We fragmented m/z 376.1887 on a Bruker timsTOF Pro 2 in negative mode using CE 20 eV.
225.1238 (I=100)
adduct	[M+HCOO]-
candidate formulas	C11H25N9OS (+0.7 ppm), C18H25N3O3 (+2.7 ppm), C17H30ClNO3 (-2.8 ppm); 23 CHNOPSFCl formulas within 10 ppm
formula	C18H25N3O3
fragments	225.1238 C11H17N2O3-
groups	amide, lactam, tertiary amine, benzene ring, morpholine
smiles	O=C(NCCCN1CCOCC1)C1CC(=O)N(c2ccccc2)C1
